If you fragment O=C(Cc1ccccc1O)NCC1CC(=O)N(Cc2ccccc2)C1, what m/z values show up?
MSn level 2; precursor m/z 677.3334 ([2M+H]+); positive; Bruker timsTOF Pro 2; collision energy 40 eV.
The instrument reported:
91.055 6
115.088 6
205.134 48
321.160 18
339.171 100
